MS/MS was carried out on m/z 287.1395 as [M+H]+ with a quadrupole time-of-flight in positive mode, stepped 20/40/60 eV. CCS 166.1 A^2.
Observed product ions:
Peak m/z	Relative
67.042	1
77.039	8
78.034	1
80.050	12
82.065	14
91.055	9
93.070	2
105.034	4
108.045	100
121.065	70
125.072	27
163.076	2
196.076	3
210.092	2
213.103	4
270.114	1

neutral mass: 286.1317
formula: C16H18N2O3
fragments: 125.072 C6H9N2O+; 121.065 C8H9O+; 108.045 C6H6NO+
groups: ester, amide, methoxy, benzene ring
smiles: COC(=O)CC(NC(=O)c1cccn1C)c1ccccc1
name: methyl 3-[(1-methyl-1H-pyrrol-2-yl)formamido]-3-phenylpropanoate
